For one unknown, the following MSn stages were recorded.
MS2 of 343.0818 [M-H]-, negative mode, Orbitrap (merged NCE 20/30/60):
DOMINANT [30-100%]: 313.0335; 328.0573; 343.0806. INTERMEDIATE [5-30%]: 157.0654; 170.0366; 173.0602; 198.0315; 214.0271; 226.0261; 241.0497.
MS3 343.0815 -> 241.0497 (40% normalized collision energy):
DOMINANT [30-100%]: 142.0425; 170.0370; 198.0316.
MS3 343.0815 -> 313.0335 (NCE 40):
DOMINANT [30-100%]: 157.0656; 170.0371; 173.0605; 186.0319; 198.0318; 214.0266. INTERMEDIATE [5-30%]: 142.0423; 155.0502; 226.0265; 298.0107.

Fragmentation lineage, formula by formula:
C18H15O7- -(C2H6)-> C16H9O7-
FORMULA: C18H16O7
CLASS: Flavonoids / O-methylated flavonoids
SMILES: COc1ccc(-c2cc(=O)c3c(O)c(OC)c(O)c(OC)c3o2)cc1
NAME: Nevadensin
REPORTED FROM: Mentha x piperita, Limnophila geoffrayi and others
